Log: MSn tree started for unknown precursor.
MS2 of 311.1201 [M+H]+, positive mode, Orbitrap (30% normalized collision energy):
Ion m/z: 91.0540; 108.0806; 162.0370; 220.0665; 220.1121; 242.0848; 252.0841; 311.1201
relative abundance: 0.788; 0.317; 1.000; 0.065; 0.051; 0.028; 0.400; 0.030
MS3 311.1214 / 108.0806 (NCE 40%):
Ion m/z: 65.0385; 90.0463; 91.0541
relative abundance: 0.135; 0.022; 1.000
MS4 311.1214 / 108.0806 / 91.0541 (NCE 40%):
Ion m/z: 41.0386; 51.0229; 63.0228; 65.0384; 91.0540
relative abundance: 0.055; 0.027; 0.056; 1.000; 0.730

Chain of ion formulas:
C18H19N2OS+, minus C11H9NOS gives C7H10N+, minus H3N gives C7H7+
{"formula": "C18H18N2OS", "smiles": "Cn1cc(SCC(=O)NCc2ccccc2)c2ccccc21"}
